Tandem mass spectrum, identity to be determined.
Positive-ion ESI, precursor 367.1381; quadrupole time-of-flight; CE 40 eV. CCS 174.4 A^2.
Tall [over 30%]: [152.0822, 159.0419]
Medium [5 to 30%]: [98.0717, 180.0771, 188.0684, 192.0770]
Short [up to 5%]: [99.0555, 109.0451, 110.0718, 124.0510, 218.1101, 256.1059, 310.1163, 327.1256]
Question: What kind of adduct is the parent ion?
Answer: [M+H]+
Question: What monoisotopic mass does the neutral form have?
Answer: 366.1304
Question: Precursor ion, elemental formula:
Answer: C17H18F3N4O2+
Question: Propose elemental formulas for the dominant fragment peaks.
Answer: 159.0419 C8H6F3+, 152.0822 C7H10N3O+, 98.0717 C4H8N3+
Question: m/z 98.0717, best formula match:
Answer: C4H8N3+
Question: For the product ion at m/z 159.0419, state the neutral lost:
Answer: C9H12N4O2
Question: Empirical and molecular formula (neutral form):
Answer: C17H17F3N4O2
Question: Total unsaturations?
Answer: 10
Question: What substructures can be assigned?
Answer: amide, lactam, benzene ring, pyrazole, trifluoromethyl
Question: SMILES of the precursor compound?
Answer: Cn1nccc1NC(=O)C1CC(=O)N(Cc2cccc(C(F)(F)F)c2)C1
